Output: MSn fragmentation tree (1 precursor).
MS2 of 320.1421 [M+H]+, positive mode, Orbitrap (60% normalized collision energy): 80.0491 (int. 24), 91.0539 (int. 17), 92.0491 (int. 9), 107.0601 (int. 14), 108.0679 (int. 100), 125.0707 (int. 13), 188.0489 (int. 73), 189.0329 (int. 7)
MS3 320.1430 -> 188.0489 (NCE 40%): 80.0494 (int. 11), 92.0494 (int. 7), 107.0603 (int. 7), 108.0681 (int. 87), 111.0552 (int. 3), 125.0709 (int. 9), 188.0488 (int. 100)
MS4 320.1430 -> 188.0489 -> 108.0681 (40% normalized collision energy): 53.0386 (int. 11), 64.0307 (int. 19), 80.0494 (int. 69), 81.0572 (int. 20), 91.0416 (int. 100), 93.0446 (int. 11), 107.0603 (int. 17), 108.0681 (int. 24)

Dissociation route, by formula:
C16H22N3O2S+ -(C10H12)-> C6H10N3O2S+ -(H2NO2S)-> C6H8N2+
{"formula": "C16H21N3O2S", "smiles": "Cc1cc(S(=O)(=O)NC(C)CCc2ccccc2)cnc1N"}
